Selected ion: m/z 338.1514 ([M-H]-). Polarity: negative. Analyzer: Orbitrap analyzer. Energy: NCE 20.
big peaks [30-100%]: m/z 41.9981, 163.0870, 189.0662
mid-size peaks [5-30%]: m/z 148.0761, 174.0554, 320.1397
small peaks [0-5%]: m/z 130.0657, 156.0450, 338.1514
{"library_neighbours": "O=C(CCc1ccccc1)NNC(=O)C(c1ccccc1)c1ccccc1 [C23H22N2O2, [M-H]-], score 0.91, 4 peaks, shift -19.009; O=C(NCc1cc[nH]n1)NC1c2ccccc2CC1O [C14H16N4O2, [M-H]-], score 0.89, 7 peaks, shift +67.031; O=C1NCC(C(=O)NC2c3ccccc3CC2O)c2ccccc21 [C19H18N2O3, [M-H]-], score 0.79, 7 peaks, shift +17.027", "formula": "C19H21N3O3", "fragments": "189.0662 C10H9N2O2-; 174.0554 C10H8NO2-; 163.0870 C9H11N2O-; 148.0761 C9H10NO-; 41.9981 CNO-", "diagnostic_ions": "41.9981 = cyanate", "smiles": "O=C(NCCNC(=O)c1ccccc1)NC1c2ccccc2CC1O"}
